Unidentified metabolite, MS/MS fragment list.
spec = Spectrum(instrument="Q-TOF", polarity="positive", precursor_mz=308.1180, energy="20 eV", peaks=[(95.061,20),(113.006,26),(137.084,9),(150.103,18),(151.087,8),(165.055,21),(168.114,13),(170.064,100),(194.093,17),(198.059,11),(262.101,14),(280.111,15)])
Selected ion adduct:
[M+H]+
Proposed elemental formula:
C13H17N5O2S
Functional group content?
amide; pyrazole
Tentative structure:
CCc1nnsc1C(=O)NC1CCOC1c1cnn(C)c1
What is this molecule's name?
4-ethyl-N-[(2R,3S)-2-(1-methyl-1H-pyrazol-4-yl)oxolan-3-yl]-1,2,3-thiadiazole-5-carboxamide
